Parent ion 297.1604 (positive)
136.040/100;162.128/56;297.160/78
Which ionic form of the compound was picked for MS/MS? [M+H]+
Molecular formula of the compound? C18H20N2O2
Report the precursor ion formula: C18H21N2O2+
What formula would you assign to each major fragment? 162.128 C11H16N+; 136.040 C7H6NO2+
Structure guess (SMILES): Cc1ccc(C(=O)N2CCC(c3ccccc3)CC2)c(=O)[nH]1
Instrument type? Bruker timsTOF Pro 2
Collision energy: 20 eV
CCS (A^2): 174.5
